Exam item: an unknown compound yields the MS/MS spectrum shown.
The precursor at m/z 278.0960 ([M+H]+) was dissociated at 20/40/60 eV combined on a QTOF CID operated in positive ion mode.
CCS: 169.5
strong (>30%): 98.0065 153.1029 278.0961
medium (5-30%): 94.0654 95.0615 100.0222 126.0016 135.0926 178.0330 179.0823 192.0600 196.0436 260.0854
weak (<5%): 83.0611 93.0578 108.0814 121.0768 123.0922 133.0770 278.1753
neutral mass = 277.0885
precursor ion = C13H16N3O2S+
fragments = 192.0600 C9H10N3S+, 178.0330 C9H8NOS+, 153.1029 C8H13N2O+, 135.0926 C8H11N2+, 126.0016 C5H4NOS+, 100.0222 C4H6NS+, 98.0065 C4H4NS+, 95.0615 C5H7N2+
formula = C13H15N3O2S
rdbe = 8
groups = amide; thiophene; pyrazole
smiles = Cn1cc(C2OCCC2C(=O)Nc2ccsc2)cn1
